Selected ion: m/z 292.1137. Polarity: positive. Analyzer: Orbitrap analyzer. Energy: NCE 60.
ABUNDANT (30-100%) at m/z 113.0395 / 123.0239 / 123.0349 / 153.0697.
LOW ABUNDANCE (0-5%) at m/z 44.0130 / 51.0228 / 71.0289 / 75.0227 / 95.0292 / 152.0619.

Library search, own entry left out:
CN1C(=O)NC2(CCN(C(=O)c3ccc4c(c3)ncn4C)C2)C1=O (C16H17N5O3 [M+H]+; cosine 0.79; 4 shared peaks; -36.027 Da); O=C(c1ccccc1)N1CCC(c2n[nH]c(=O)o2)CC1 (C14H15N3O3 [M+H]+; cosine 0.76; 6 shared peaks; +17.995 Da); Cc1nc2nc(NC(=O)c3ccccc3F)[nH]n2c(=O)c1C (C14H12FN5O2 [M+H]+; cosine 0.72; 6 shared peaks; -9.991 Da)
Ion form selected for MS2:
[M+H-H2O]+
Formula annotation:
C19H16FNO2
PRECURSOR_FORMULA:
C19H15FNO+
Assigned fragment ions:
153.0697 C12H9+, 152.0619 C12H8+, 123.0239 C7H4FO+
Substructure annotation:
amide, alcohol, benzene ring, aryl fluoride
Candidate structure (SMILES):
O=C(NCC(O)c1cccc2ccccc12)c1cccc(F)c1
